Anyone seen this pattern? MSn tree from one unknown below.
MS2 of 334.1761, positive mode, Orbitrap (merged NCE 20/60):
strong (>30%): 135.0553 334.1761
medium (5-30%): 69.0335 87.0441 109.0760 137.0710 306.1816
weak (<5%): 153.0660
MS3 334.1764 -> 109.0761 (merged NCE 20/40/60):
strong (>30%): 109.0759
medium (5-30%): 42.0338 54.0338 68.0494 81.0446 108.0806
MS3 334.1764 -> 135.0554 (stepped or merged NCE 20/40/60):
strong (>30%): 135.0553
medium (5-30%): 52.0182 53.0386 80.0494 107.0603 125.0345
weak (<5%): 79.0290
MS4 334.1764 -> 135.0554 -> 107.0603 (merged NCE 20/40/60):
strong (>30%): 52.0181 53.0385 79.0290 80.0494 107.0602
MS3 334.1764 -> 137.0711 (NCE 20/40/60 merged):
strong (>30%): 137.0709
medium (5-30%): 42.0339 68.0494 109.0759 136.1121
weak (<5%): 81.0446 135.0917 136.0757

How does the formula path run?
C17H24N3O4+ -(C11H15NO4)-> C6H9N2+
C17H24N3O4+ -(C10H17NO3)-> C7H7N2O+ -(CO)-> C6H7N2+
C17H24N3O4+ -(C10H15NO3)-> C7H9N2O+
Adduct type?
[M+H]+
Composition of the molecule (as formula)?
C17H23N3O4
Assigned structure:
C1(C2CCN(C(=O)c3cnc4n3CCC4)CC2)CCC(C(=O)O)O1
